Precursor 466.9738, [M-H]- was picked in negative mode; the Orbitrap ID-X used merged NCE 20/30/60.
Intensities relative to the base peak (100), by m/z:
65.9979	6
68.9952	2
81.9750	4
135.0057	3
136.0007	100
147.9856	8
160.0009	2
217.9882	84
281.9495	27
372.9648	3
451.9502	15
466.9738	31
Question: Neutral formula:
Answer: C16H12ClF3N2O5S2
Question: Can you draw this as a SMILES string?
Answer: c1c(-c2cc(C(F)(F)F)on2)csc1S(=O)(=O)Nc1c(Cl)cc(OC)cc1OC
